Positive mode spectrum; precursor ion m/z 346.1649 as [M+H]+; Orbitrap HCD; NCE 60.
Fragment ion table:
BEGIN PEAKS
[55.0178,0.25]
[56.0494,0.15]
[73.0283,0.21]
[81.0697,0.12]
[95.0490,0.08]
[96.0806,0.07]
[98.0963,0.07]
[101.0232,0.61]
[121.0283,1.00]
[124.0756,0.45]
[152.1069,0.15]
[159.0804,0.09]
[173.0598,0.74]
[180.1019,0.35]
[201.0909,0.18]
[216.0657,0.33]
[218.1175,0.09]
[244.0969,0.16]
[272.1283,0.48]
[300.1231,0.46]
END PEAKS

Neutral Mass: 345.1576
Neutral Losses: C2H6O (ethanol) to 300.1231
Formula: C19H23NO5
Smiles: CCOC(=O)CCC(=O)N1CCC2(CC1)CC(=O)c1ccccc1O2
